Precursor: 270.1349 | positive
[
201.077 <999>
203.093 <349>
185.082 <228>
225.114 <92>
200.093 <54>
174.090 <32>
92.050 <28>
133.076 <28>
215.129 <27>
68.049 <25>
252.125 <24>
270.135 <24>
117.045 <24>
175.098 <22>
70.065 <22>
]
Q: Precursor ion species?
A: [M+H]+
Q: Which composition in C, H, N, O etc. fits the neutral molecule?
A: C14H15N5O
Q: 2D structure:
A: Cc1nc(NC(=O)C(C)(C)C#N)nn1-c1ccccc1
Q: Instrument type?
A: Orbitrap ID-X
Q: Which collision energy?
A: NCE 45
